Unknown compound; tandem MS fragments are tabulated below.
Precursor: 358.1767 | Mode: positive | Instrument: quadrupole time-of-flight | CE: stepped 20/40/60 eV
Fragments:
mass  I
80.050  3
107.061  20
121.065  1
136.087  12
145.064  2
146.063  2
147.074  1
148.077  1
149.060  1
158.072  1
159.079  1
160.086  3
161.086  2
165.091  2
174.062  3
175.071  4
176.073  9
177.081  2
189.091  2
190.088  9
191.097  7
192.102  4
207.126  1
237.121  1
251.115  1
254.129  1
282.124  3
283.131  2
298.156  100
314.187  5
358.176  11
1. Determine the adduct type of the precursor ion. [M+H]+
2. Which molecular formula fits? C19H23N3O4
3. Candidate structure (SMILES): COc1cc2c(cc1OC)C(CC(=O)O)N(Cc1nccnc1C)CC2
